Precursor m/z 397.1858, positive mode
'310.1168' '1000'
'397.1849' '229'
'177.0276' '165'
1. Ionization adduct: [M+H]+
2. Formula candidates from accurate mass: C19H23F3N4O2 (+3.1 ppm), C19H31F3OS2 (+4.2 ppm), C25H21FN4 (+8.8 ppm); 104 CHNOPSFCl formulas within 10 ppm
3. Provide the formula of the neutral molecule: C19H23F3N4O2
4. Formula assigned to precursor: C19H24F3N4O2+
5. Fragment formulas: 310.1168 C15H15F3N3O+; 177.0276 C6H4F3N2O+
6. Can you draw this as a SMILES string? Cc1ccc(C(CNC(=O)c2cnn(CC(F)(F)F)c2)N2CCOCC2)cc1
7. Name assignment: N-[2-(4-methylphenyl)-2-(morpholin-4-yl)ethyl]-1-(2,2,2-trifluoroethyl)-1H-pyrazole-4-carboxamide
8. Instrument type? Bruker timsTOF Pro 2
9. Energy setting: 20 eV
10. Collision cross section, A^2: 195.7
